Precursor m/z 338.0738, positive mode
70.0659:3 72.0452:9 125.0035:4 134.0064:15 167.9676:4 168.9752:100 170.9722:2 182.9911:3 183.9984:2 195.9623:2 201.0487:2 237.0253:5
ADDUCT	[M+H]+
NEUTRAL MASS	337.0652
CANDIDATE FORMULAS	C23H12ClN (+2.1 ppm), C15H16ClN3O2S (+4.0 ppm), C8H10F3N9OS (-4.7 ppm), C8H16ClF3N5O2P (-5.0 ppm), C12H12ClN7O3 (-7.4 ppm); 96 CHNOPSFCl formulas within 10 ppm
FORMULA	C15H16ClN3O2S
FRAGMENTS	237.0253 C11H10ClN2S+, 167.9676 C7H3ClNS+, 134.0064 C7H4NS+, 72.0452 C3H6NO+
SMILES	CN(C)C(=O)C1CCCN1C(=O)c1cc2c(Cl)cncc2s1
NAME	1-{4-chlorothieno[2,3-c]pyridine-2-carbonyl}-N,N-dimethylpyrrolidine-2-carboxamide
INSTRUMENT	Bruker timsTOF Pro 2
COLLISION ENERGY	60 eV
CCS	181.8
